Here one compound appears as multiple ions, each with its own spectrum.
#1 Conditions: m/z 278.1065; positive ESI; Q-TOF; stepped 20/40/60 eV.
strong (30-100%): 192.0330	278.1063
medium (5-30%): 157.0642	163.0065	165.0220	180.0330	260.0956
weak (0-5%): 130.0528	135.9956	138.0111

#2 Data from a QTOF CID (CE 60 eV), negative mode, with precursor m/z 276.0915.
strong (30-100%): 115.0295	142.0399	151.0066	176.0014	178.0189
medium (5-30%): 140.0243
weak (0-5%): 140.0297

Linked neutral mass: 277.0992 from 278.1065 as [M+H]+, 277.0988 from 276.0915 as [M-H]-
- Molecular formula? C14H16ClN3O
- Product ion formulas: from the [M+H]+ precursor, 260.0956 C14H15ClN3+; 192.0330 C9H7ClN3+; 180.0330 C8H7ClN3+; 165.0220 C8H6ClN2+; 163.0065 C8H4ClN2+
- 2D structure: OCC1(CCNc2ncnc3cc(Cl)ccc23)CC1
